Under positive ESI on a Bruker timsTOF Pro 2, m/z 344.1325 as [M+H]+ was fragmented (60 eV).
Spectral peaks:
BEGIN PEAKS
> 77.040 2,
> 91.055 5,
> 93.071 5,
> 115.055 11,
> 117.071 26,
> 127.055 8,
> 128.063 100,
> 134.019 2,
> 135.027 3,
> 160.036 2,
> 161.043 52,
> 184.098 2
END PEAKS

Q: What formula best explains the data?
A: C19H21NO3S
Q: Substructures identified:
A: carboxylic acid, amide, benzene ring, thiophene
Q: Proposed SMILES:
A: C1CC2(C(=O)O)CCC1(C(=O)NC(C)c1cc3ccccc3s1)C2
